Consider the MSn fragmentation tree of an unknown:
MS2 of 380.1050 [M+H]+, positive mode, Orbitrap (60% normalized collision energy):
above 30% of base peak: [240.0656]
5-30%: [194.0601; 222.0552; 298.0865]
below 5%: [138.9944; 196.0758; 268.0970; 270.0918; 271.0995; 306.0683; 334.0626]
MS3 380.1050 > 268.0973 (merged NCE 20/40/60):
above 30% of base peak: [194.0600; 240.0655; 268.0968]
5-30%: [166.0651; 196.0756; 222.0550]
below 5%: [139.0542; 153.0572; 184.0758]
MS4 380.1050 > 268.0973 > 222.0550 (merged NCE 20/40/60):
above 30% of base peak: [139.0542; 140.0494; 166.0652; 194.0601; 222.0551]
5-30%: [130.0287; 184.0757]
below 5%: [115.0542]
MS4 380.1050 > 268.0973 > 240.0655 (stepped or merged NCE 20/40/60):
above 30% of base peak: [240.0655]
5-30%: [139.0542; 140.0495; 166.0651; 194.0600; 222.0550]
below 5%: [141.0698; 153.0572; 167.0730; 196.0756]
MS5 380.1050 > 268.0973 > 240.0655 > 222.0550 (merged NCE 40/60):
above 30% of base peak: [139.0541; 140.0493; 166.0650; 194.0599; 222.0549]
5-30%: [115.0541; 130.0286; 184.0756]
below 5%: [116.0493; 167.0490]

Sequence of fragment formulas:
C22H19ClNO3+ -(C6H5Cl)-> C16H14NO3+ -(C2H6O)-> C14H8NO2+
C22H19ClNO3+ -(C6H5Cl)-> C16H14NO3+ -(C2H4)-> C14H10NO3+ -(H2O)-> C14H8NO2+
{"formula": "C22H18ClNO3", "smiles": "CCOC(=O)C1=C(C)NC2=C(C(=O)c3ccccc32)C1c1cccc(Cl)c1"}
